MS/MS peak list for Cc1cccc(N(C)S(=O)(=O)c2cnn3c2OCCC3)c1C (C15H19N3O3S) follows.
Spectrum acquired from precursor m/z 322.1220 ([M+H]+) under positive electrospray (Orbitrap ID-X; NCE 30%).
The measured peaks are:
120.0807:26[C8H10N+] 124.0630:55[C6H8N2O+] 125.0708:40[C6H9N2O+] 134.0963:224[C9H12N+] 135.1041:999[C9H13N+] 187.0172:51[C6H7N2O3S+] 189.0328:106[C6H9N2O3S+] 322.1219:113[C15H20N3O3S+]
